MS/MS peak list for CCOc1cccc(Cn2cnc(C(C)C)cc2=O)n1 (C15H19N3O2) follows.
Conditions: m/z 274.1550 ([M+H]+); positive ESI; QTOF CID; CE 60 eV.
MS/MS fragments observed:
112.0759 : 28 | 108.0447 : 54 (C6H6NO+) | 107.0606 : 42 (C6H7N2+) | 93.0568 : 45 (C6H7N+) | 92.0504 : 23 (C6H6N+) | 91.0544 : 113 | 81.0337 : 162 | 80.0497 : 1000 (C5H6N+) | 77.0387 : 159 (C6H5+) | 65.0384 : 30
Ion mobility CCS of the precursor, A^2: 165.4
